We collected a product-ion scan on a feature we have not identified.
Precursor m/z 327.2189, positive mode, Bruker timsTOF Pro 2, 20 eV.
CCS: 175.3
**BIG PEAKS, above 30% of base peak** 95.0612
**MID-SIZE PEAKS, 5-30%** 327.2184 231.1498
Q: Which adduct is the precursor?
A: [M+H]+
Q: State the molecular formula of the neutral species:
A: C19H26N4O
Q: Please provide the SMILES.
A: Cn1cc(CN2CCCN(C(=O)CCc3ccccc3)CC2)cn1
Q: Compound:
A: 1-{4-[(1-methyl-1H-pyrazol-4-yl)methyl]-1,4-diazepan-1-yl}-3-phenylpropan-1-one
